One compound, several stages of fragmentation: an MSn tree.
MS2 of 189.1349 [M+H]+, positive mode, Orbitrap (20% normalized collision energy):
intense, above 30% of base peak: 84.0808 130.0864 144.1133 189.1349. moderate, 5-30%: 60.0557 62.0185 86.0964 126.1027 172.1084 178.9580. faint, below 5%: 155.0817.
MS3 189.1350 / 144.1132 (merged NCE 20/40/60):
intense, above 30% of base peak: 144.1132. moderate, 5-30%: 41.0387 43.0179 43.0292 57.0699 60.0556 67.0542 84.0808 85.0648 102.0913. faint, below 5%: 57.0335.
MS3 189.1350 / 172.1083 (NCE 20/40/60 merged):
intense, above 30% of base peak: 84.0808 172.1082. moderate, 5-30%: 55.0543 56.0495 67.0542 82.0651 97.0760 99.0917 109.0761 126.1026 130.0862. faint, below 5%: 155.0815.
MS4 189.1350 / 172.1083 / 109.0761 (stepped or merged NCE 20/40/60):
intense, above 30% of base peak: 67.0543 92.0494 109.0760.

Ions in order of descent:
C7H17N4O2+, minus CH3NO gives C6H14N3O+
C7H17N4O2+, minus H3N gives C7H14N3O2+, minus CH5NO2 gives C6H9N2+
What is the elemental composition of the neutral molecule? C7H16N4O2
Ontology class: Carboxylic acids and derivatives / Amino acids, peptides, and analogues
Give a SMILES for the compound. NC(N)=NCCCCC(N)C(=O)O
Title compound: L-Homoarginine
